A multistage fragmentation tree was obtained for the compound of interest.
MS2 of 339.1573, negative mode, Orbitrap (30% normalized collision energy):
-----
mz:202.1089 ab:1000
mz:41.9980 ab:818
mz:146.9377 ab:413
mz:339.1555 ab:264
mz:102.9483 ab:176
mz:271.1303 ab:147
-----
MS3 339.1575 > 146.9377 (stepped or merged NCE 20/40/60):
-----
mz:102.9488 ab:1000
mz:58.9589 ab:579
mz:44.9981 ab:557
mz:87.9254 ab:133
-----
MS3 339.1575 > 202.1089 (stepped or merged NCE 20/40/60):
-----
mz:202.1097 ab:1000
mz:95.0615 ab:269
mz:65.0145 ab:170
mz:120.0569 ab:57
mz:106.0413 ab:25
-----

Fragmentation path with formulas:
C17H19N6O2- -(C7H7NO2)-> C10H12N5-
Q: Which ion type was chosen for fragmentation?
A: [M-H]-
Q: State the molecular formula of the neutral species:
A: C17H20N6O2
Q: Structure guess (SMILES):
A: Cc1cc(C)n(-c2cc(NCCNC(=O)c3ccco3)nc(C)n2)n1
